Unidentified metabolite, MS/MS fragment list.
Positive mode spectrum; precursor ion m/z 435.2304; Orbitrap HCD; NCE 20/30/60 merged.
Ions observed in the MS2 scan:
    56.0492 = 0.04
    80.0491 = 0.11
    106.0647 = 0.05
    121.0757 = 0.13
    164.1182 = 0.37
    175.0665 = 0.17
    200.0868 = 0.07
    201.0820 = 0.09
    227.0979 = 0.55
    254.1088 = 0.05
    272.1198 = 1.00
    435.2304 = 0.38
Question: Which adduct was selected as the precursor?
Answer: [M+H]+
Question: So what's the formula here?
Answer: C24H27FN6O
Question: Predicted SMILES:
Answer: O=C(c1cnn(-c2cccc(F)c2)c1C1CCNCC1)N1CCN(c2ccccn2)CC1
Question: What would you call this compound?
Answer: 1-[1-(3-FLUOROPHENYL)-5-(PIPERIDIN-4-YL)-1H-PYRAZOLE-4-CARBONYL]-4-(PYRIDIN-2-YL)PIPERAZINE
